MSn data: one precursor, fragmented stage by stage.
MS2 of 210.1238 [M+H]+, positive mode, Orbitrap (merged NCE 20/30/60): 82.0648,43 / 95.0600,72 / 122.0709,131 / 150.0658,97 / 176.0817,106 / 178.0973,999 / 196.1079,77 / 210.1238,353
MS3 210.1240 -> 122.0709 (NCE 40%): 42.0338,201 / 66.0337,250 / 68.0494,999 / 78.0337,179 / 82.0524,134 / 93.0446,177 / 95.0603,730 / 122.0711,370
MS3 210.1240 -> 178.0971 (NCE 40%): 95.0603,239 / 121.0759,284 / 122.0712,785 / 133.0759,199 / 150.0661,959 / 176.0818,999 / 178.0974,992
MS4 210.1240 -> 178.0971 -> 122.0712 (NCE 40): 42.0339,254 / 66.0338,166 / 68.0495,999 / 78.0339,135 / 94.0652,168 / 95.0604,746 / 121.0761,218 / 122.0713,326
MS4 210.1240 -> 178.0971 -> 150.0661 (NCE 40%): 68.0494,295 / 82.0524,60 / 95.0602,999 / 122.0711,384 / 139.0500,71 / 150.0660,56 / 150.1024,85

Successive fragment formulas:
C10H16N3O2+ -(C4H8O2)-> C6H8N3+
C10H16N3O2+ -(CH4O)-> C9H12N3O+ -(C3H4O)-> C6H8N3+
C10H16N3O2+ -(CH4O)-> C9H12N3O+ -(C2H4)-> C7H8N3O+
- Identify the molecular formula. C10H15N3O2
- Give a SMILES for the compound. COC(=O)c1cnc(C2CCNCC2)[nH]1
